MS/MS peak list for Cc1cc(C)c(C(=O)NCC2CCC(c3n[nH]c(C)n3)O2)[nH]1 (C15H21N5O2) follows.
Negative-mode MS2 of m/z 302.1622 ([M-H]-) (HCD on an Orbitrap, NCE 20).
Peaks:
41.9982:0.05 "CNO-"
94.0660:0.04 "C6H8N-"
122.0723:0.08 "C6H8N3-"
163.0989:0.04 "C8H11N4-"
179.0824:0.07 "C9H11N2O2-"
181.1092:0.07 "C8H13N4O-"
207.0884:0.09 "C9H11N4O2-"
302.1624:1.00 "C15H20N5O2-"
